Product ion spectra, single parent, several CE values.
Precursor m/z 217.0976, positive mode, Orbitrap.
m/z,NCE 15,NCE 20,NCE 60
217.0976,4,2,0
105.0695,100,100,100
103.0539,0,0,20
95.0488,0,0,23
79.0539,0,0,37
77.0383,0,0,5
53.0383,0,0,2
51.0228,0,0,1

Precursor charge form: [M+H]+. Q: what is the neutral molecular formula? C12H12N2O2. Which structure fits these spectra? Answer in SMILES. Cc1cccc(Cn2cc(C(=O)O)cn2)c1.
